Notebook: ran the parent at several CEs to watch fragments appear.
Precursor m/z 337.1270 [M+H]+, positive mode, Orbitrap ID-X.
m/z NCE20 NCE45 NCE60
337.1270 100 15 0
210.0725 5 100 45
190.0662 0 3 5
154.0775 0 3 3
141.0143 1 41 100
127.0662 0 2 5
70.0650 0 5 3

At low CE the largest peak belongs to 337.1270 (C16H16F3N4O+); by high CE, 141.0143 (C7H3F2O+) is largest.
Fragments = 210.0725 C11H10F2NO+, 141.0143 C7H3F2O+
Formula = C16H15F3N4O
Smiles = Cc1ncnc(N2CCN(C(=O)c3c(F)cccc3F)CC2)c1F
